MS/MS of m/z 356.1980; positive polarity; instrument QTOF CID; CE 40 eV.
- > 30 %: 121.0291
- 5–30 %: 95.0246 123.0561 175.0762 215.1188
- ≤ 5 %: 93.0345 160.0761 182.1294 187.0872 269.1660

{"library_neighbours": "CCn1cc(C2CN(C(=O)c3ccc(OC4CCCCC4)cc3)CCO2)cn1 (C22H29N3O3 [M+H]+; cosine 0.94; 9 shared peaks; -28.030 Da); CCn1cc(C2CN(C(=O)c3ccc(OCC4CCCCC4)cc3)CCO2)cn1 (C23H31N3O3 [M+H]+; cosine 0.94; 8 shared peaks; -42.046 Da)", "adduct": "[M+H]+", "candidate_formulas": "C13H31ClN5O2P (+0.9 ppm), C20H25N3O3 (+3.2 ppm), C12H30ClN7OS (-3.9 ppm); 42 CHNOPSFCl formulas within 10 ppm", "formula": "C20H25N3O3", "fragments": "175.0762 C11H11O2+; 123.0561 C6H7N2O+; 121.0291 C7H5O2+; 95.0246 C4H3N2O+; 93.0345 C6H5O+", "smiles": "n1cc(C2CN(C(=O)c3ccc(OCC4CC4)cc3)CCO2)cn1CC"}
